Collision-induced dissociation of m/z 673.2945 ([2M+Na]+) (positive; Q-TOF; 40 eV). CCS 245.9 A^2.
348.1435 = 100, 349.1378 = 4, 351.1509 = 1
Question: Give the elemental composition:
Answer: C17H19N5O2
